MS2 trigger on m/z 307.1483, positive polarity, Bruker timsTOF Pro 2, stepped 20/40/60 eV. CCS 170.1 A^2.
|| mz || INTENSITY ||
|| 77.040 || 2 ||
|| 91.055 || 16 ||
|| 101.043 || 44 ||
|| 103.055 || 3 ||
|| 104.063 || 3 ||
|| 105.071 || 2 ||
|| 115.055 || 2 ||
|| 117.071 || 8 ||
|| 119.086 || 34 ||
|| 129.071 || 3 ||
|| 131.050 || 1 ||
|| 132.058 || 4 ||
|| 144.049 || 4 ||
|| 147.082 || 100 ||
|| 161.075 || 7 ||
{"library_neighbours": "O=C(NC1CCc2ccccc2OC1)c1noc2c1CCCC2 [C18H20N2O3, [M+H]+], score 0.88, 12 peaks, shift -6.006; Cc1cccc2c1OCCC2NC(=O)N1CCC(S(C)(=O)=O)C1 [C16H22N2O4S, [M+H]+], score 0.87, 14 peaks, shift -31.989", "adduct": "[M+H]+", "formula": "C16H22N2O2S", "smiles": "Cc1cccc2c1OCCC2NC(=O)NCC1CCCS1", "name": "1-[(4R)-8-methyl-3,4-dihydro-2H-1-benzopyran-4-yl]-3-[(thiolan-2-yl)methyl]urea"}
